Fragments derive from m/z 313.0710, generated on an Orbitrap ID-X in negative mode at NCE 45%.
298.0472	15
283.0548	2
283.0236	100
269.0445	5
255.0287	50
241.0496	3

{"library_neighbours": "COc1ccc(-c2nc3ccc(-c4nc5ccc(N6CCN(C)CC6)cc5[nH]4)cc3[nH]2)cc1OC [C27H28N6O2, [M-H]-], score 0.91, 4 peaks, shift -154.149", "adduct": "[M-H]-", "neutral_mass": "314.0790", "formula": "C17H14O6", "fragments": "298.0472 C16H10O6-, 283.0236 C15H7O6-, 255.0287 C14H7O5-", "class": "Phenylpropanoids and polyketides / Flavonoids", "np_class": "Shikimates and Phenylpropanoids; Flavonoids; Flavonols", "smiles": "COc1ccc(-c2oc3cc(O)cc(O)c3c(=O)c2OC)cc1", "name": "Ermanin", "reported_from": "Tanacetum microphyllum, Agnorhiza bolanderi and 7 more"}
